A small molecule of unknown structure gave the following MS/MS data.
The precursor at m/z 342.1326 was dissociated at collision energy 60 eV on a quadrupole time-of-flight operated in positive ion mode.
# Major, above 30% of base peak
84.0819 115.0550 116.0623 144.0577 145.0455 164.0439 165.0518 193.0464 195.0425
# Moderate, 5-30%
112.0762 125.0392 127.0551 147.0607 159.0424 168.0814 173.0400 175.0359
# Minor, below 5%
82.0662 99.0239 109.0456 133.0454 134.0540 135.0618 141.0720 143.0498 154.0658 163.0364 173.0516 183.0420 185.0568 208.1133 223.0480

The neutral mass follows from [M+H]+ as 342.1326 - 1.0073 = 341.1253 Da.
59 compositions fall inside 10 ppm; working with C17H18F3NO3 (+4.2 ppm; RDBE 8).
Assigned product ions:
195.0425 C11H6F3+, loss of C6H13NO3
193.0464 C11H7F2O+, loss of C6H12FNO2
147.0607 C10H8F+, loss of C7H11F2NO3
116.0623 C9H8+, loss of C8H11F3NO3
84.0819 C5H10N+, loss of C12H9F3O3
The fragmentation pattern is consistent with CC1(C(=O)O)CCN(C(=O)C2CC2c2ccccc2C(F)(F)F)C1, formula C17H18F3NO3.
